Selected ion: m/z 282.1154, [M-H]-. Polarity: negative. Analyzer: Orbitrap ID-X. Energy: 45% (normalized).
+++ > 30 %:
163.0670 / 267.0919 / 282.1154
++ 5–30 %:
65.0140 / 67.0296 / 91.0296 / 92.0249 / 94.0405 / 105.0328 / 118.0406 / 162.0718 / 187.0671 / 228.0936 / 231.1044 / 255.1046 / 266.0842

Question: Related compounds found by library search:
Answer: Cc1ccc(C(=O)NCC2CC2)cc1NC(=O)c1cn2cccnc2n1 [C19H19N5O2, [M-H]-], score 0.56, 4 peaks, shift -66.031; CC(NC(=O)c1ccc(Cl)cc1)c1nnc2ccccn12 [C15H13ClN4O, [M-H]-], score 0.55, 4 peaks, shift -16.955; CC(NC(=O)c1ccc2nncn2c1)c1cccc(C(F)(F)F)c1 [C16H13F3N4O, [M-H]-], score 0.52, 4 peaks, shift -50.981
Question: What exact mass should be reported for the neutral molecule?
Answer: 283.1233
Question: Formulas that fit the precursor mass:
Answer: C7H18FN7O2S (0.0 ppm), C15H14FN5 (-2.3 ppm), C14H18FNO4 (+2.4 ppm), C11H23Cl2N3O (+3.0 ppm), C10H17N7OS (+4.1 ppm); 11 CHNOPSFCl formulas within 5 ppm
Question: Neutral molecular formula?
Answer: C15H14FN5
Question: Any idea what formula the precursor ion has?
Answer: C15H13FN5-
Question: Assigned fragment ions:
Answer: 267.0919 C14H10FN5-; 266.0842 C14H9FN5-; 187.0671 C11H8FN2-; 94.0405 C4H4N3-; 92.0249 C4H2N3-; 67.0296 C3H3N2-; 65.0140 C3HN2-
Question: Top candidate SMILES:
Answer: CCc1cc(Nc2cc(-n3ccnc3)ncn2)ccc1F
